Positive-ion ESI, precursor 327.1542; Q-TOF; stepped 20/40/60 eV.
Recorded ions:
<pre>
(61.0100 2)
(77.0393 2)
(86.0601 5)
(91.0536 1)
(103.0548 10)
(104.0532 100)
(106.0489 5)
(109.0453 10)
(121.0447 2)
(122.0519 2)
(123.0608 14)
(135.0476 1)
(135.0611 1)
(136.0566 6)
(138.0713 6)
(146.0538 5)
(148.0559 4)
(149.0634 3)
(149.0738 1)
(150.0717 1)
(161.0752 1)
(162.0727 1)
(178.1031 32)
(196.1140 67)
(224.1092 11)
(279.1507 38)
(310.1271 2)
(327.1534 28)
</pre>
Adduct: [M+H]+
Formula: C16H23FN2O2S
Smiles: CSCCC(N)C(=O)N1CC(C)OC(c2ccc(F)cc2)C1
